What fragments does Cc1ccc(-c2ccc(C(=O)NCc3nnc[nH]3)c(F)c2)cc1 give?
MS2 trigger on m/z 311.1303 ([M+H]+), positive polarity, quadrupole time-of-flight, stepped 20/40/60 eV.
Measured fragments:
[165.070,12] = C13H9+; [170.053,31] = C12H7F+; [183.061,5] = C13H8F+; [184.068,3] = C13H9F+; [185.077,5] = C13H10F+; [213.072,100] = C14H10FO+; [311.131,3] = C17H16FN4O+
Ion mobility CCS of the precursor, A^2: 180.7
